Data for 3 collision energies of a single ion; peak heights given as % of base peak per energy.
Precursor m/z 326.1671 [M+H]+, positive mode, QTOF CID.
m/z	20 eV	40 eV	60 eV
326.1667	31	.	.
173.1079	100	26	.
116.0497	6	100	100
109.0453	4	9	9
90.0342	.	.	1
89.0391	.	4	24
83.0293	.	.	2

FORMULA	C19H20FN3O
SMILES	N#Cc1cccc(CN(CC)CC(=O)NCc2ccc(F)cc2)c1
